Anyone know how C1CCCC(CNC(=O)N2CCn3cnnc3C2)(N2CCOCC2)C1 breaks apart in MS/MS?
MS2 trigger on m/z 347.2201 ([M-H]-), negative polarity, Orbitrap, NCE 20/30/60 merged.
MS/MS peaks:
347.2196 10 C17H27N6O2-
123.0671 100 C5H7N4-
96.0560 4 C4H6N3-
82.0405 7 C3H4N3-
81.0326 32 C3H3N3-
68.0248 7 C2H2N3-
